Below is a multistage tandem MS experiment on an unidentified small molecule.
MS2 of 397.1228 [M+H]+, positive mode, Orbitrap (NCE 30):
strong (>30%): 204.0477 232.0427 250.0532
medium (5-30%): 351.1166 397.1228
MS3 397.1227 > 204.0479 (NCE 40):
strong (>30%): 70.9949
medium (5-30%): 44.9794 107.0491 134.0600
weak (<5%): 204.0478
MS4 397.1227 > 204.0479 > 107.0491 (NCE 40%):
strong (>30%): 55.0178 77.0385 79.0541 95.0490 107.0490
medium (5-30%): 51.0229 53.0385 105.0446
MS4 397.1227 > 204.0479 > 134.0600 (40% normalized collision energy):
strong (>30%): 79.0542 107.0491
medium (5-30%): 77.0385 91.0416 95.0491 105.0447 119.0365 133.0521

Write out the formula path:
C21H21N2O4S+ -(C10H11NO3)-> C11H10NOS+ -(C4H3NS)-> C7H7O+
C21H21N2O4S+ -(C10H11NO3)-> C11H10NOS+ -(C3H2S)-> C8H8NO+
Chemical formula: C21H20N2O4S. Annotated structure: C(Cc1ccccc1)(NC(=O)Cc1csc(-c2ccccc2OC)n1)C(=O)O.
